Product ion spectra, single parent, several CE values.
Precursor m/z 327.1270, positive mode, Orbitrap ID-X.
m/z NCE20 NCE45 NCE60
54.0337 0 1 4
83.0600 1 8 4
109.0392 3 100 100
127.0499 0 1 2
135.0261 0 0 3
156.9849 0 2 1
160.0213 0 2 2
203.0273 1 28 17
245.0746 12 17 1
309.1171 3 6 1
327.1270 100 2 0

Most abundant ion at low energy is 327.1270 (C17H19N4OS+); at high energy it is 109.0392 (C5H5N2O+).
ADDUCT: [M+H]+
FORMULA: C17H18N4OS
SMILES: CC(C)c1ccc(-c2csc(NC(=O)c3ccnn3C)n2)cc1
